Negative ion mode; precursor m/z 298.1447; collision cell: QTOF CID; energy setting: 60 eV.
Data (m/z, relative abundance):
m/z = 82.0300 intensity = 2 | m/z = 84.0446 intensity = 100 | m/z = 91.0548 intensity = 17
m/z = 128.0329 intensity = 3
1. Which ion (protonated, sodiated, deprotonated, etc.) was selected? [M-H]-
2. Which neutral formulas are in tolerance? C18H21NO3 (-0.6 ppm), C13H24F3NOS (-3.7 ppm), C11H18FN7O2 (+4.6 ppm); 27 CHNOPSFCl formulas within 10 ppm
3. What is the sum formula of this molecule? C18H21NO3
4. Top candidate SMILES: N(CCc1ccccc1)(CC(=O)O)C(=O)C1CC2C=CC1C2
